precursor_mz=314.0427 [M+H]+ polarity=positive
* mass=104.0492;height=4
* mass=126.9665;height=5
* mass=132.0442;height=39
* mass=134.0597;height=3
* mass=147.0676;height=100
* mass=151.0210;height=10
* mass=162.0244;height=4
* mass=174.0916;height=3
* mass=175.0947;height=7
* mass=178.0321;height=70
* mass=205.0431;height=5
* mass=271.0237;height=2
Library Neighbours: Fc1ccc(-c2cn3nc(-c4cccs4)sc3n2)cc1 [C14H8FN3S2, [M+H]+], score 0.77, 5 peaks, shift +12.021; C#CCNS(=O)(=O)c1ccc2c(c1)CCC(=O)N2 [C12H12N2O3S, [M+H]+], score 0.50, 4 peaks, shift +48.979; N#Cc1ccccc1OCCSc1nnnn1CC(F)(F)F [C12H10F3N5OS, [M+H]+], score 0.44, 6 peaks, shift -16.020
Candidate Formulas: C6H11F4N3O5S (-0.4 ppm), C12H9F6NS (-1.8 ppm), C14H16ClNOS2 (-2.4 ppm), C14H7F4NO3 (-2.5 ppm), C15H11N3OS2 (+3.4 ppm); 41 CHNOPSFCl formulas within 5 ppm
Formula: C15H11N3OS2
Groups: methoxy; benzene ring; thiophene; imidazole
Smiles: s1cccc1-c1nn2cc(-c3cccc(OC)c3)nc2s1
Instrument: Orbitrap ID-X
Collision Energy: 60% (normalized)
